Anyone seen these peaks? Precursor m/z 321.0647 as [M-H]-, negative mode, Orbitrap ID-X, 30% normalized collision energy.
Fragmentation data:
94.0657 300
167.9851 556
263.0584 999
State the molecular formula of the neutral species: C15H15ClN2O4. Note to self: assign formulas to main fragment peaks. 263.0584 C13H12ClN2O2-; 167.9851 C7H3ClNO2-; 94.0657 C6H8N-. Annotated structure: Cc1cc(C(=O)Nc2ccc(OCC(=O)O)c(Cl)c2)c(C)[nH]1. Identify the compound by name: 2-[2-chloro-4-(2,5-dimethyl-1H-pyrrole-3-amido)phenoxy]acetic acid.
